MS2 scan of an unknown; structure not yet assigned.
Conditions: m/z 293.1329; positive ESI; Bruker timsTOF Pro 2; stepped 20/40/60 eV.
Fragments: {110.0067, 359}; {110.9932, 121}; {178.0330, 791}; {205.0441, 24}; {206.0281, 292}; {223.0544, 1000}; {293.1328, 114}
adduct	[M+H]+
formula	C15H20N2O2S
smiles	CCC(C)(C)NC(=O)Cc1nc(-c2ccsc2)oc1C
name	2-[5-methyl-2-(thiophen-3-yl)-1,3-oxazol-4-yl]-N-(2-methylbutan-2-yl)acetamide
